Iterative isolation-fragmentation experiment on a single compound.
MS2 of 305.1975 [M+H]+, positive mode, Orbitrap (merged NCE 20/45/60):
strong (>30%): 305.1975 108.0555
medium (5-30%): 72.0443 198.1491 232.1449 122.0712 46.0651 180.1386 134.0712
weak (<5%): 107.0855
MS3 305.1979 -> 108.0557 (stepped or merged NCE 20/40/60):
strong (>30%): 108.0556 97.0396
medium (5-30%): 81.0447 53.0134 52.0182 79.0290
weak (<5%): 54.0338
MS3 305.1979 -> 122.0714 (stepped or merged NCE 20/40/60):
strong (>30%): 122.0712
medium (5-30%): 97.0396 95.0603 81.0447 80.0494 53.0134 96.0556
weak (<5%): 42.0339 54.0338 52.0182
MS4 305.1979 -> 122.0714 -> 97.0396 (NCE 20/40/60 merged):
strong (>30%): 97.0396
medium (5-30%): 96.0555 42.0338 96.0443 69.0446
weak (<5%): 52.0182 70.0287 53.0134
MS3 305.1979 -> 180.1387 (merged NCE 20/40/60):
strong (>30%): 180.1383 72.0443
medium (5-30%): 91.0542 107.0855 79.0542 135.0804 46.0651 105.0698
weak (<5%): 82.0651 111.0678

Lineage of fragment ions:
C16H25N4O2+ -(C11H19NO2)-> C5H6N3+
C16H25N4O2+ -(C10H17NO2)-> C6H8N3+
C16H25N4O2+ -(C5H7N3O)-> C11H18NO+
Q: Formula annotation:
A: C16H24N4O2
Q: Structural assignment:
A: CN(C)C(=O)C1CCC(C2CCN(c3ncccn3)CC2)O1
